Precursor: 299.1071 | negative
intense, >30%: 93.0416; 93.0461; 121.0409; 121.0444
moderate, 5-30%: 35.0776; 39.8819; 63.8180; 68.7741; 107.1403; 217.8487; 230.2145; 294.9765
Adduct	[M-H]-
Candidate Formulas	C13H20N2O4S (0.0 ppm), C14H16N6S (-4.5 ppm), C12H23F2O2PS (+6.4 ppm), C11H19F3N2O2S (+8.1 ppm); 45 CHNOPSFCl formulas within 10 ppm
Formula	C13H20N2O4S
Fragments	121.0409 C6H5N2O-; 93.0461 C5H5N2-
Groups	sulfonamide, pyridine
Smiles	c1(NS(=O)(=O)CC2CCCCO2)cccnc1OCC
Instrument	Bruker timsTOF Pro 2
Collision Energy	40 eV
Ccs	168.7
